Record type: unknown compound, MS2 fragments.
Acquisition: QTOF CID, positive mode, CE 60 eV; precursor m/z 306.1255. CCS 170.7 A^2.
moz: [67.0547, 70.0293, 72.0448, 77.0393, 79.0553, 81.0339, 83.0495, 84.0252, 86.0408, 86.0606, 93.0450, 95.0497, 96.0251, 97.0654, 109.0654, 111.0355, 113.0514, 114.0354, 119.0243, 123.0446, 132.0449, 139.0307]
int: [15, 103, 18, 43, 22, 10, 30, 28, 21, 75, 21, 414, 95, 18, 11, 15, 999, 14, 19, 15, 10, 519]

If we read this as [M+H]+, the neutral should be 306.1255 - 1.0073 = 305.1182 Da.
41 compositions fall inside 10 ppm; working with C15H16FN3O3 (+2.1 ppm; RDBE 9).
Explained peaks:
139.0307 C6H4FN2O+, loss of C9H13NO2
113.0514 C5H6FN2+, loss of C10H11NO3
96.0251 C5H3FN+, loss of C10H14N2O3
95.0497 C6H7O+, loss of C9H10FN3O2
86.0606 C4H8NO+, loss of C11H9FN2O2
83.0495 C5H7O+, loss of C10H10FN3O2
70.0293 C3H4NO+, loss of C12H13FN2O2
Candidate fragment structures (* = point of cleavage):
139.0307 *C(=O)Nc1ccncc1F
113.0514 *Nc1ccncc1F
96.0251 *c1ccncc1F
95.0497 *C(*)c1ccc(C)o1
Pretty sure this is Cc1ccc(C2COCCN2C(=O)Nc2ccncc2F)o1 - formula checks out as C15H16FN3O3.
